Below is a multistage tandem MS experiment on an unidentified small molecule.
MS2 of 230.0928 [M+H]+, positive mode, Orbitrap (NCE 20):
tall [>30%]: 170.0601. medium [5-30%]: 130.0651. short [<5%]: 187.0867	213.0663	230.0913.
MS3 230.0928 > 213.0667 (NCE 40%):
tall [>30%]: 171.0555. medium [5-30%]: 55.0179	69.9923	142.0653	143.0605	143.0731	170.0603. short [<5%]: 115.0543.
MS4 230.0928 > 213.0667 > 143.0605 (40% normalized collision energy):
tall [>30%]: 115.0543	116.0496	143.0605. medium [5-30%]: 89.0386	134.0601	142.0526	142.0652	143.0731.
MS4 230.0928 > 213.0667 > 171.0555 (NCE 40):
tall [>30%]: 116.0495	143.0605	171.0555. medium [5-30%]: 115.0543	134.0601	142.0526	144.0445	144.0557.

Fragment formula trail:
C12H12N3O2+ -(H3N)-> C12H9N2O2+ -(C2H2O)-> C10H7N2O+
Question: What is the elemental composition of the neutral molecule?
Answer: C12H11N3O2
Question: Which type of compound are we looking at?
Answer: Indoles and derivatives / Indoles
Question: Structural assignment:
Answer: NC1=NC(=O)C(Cc2c[nH]c3ccccc23)O1
Question: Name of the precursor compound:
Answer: (5R)-2-imino-5-(1H-indol-3-ylmethyl)-5H-1,3-oxazol-4-ol
Question: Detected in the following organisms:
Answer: Streptomyces griseus
